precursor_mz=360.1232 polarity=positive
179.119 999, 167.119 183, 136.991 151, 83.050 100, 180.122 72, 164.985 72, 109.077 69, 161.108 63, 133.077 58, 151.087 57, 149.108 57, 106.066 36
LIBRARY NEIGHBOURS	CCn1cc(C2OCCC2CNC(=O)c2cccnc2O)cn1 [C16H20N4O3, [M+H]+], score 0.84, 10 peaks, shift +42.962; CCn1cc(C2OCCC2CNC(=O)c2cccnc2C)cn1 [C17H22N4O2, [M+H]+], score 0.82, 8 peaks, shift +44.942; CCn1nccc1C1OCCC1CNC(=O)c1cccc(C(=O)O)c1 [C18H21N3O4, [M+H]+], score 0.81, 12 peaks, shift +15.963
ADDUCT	[M+H]+
CANDIDATE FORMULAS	C17H18ClN5O2 (+2.8 ppm), C16H26NO2PS2 (+4.6 ppm), C13H22N5O3PS (-6.1 ppm); 89 CHNOPSFCl formulas within 10 ppm
FORMULA	C17H18ClN5O2
FRAGMENTS	179.119 C10H15N2O+, 167.119 C9H15N2O+, 164.985 C7H2ClN2O+, 151.087 C8H11N2O+, 136.991 C6H2ClN2+, 133.077 C8H9N2+, 109.077 C6H9N2+, 83.050 C5H7O+
SMILES	CCn1cc(C2OCCC2CNC(=O)c2ncc(C#N)cc2Cl)cn1
INSTRUMENT	Bruker timsTOF Pro 2
COLLISION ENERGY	20/40/60 eV combined
